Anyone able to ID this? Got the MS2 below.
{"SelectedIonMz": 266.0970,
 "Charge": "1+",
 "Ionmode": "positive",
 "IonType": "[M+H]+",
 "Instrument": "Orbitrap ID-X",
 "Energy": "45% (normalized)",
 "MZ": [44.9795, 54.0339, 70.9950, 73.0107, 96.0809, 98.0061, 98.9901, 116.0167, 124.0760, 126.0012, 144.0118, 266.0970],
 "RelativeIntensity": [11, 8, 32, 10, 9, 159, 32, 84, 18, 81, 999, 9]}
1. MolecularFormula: C12H15N3O2S
2. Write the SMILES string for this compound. Cc1cc(C(=O)N2CCC3(CNC(=O)C3)C2)ns1
